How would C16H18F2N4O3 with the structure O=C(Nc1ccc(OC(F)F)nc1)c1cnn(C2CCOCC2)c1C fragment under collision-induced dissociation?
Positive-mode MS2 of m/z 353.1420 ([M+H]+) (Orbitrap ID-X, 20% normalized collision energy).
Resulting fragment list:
High: m/z 269.0845 353.1417
Mid: m/z 67.0541 85.0646 201.0771 285.1348 303.1454
Low: m/z 43.0178 57.0698 109.0396 219.0878 299.0951
